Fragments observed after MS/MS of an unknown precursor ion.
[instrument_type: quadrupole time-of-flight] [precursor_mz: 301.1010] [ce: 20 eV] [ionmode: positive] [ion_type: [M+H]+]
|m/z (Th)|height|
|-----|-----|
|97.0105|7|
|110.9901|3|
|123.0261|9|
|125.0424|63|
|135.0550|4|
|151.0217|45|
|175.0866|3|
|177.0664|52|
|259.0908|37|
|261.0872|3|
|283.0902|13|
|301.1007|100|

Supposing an [M+H]+ ion, M works out to 301.1010 - 1.0073 = 300.0937 Da.
Mass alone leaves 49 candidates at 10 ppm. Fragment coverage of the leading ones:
C16H16N2O2S +1.6 ppm, 99%
C13H17FN2O3S -2.2 ppm, 99%
C9H13FN8OS +6.7 ppm, 99%
Result: C16H16N2O2S (+1.6 ppm, RDBE 10). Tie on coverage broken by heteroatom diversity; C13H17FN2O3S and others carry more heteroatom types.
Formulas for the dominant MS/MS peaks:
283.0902 C16H15N2OS+, loss of water (H2O)
259.0908 C14H15N2OS+, loss of ketene (C2H2O)
177.0664 C9H9N2O2+, loss of C7H8S
151.0217 C8H7OS+, loss of C8H10N2O
125.0424 C7H9S+, loss of C9H8N2O2
123.0261 C7H7S+, loss of C9H10N2O2
97.0105 C5H5S+, loss of C11H12N2O2
The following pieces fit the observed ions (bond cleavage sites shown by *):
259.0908 *Nc1cccc(NC(=O)c2sccc2C2CC2)c1
177.0664 *C(=O)Nc1cccc(NC(C)=O)c1
151.0217 *C(=O)c1sccc1C1CC1
125.0424 *c1sccc1C1CC1
Result: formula C16H16N2O2S, SMILES CC(=O)Nc1cccc(NC(=O)c2sccc2C2CC2)c1
